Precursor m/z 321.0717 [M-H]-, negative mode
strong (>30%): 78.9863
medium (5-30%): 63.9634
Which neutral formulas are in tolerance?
C15H15FN2O3S (+0.7 ppm), C10H15F5N2O2S (+4.8 ppm), C8H12F2N8O2S (+5.5 ppm), C12H14ClF3N4O (-5.7 ppm), C14H18Cl2F2N2 (-7.9 ppm); 83 CHNOPSFCl formulas within 10 ppm
Assigned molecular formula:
C15H15FN2O3S
Which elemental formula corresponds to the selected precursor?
C15H14FN2O3S-
Assign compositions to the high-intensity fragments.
78.9863 CH3O2S-; 63.9634 O2S-
Output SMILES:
CS(=O)(=O)Cc1ccc(NC(=O)Cc2cccnc2)cc1F
What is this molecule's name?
N-[3-fluoro-4-(methanesulfonylmethyl)phenyl]-2-(pyridin-3-yl)acetamide
Instrument:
Bruker timsTOF Pro 2
Energy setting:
40 eV
CCS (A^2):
177.3
